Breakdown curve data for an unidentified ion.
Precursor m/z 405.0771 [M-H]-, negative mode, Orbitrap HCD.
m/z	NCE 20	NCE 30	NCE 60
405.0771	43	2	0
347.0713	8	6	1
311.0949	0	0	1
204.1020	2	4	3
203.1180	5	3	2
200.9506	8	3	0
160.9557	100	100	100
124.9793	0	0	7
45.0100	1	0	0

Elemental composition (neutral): C20H20Cl2N2O3. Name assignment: 2-(2,4-dichlorophenoxy)-N-[4-(1-piperidinylcarbonyl)phenyl]acetamide. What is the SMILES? C(Oc1ccc(Cl)cc1Cl)C(=O)Nc1ccc(C(=O)N2CCCCC2)cc1.
